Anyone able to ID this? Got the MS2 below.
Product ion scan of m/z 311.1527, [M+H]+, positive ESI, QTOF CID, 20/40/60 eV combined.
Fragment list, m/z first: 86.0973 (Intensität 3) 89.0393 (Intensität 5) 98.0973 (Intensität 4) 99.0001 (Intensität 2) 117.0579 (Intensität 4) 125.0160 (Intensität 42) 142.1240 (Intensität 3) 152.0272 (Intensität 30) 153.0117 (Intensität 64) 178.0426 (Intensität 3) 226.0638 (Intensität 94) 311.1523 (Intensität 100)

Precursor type [M+H]+; M(neutral) = 311.1527 - 1.0073 = 310.1454 Da.
33 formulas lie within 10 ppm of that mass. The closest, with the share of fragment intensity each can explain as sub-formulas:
C16H23ClN2O2 +2.0 ppm, 100%
C15H23N2O3P +2.6 ppm, 100%
C14H19FN4O3 +4.2 ppm, 100%
Same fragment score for C16H23ClN2O2 and C15H23N2O3P; reported formula C16H23ClN2O2 (error +2.0 ppm, RDBE 6).
With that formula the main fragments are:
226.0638 C11H13ClNO2+, loss of piperidine (C5H11N)
178.0426 C10H9ClN+, loss of C6H15NO2
153.0117 C8H6ClO+, loss of C8H18N2O
152.0272 C8H7ClN+, loss of C8H17NO2
125.0160 C7H6Cl+, loss of C9H18N2O2; chlorobenzyl
117.0579 C8H7N+, loss of C8H17ClNO2
98.0973 C6H12N+, loss of C10H12ClNO2
89.0393 C7H5+, loss of C9H19ClN2O2
86.0973 C5H12N+, loss of C11H12ClNO2
Pieces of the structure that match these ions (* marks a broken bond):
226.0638 *CC(CO)NC(=O)c1ccc(Cl)cc1C
153.0117 *C(=O)c1ccc(Cl)cc1C
125.0160 *c1ccc(Cl)cc1C
98.0973 *CN1CCCCC1
The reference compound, Cc1cc(Cl)ccc1C(=O)NC(CO)CN1CCCCC1, has the formula C16H23ClN2O2.
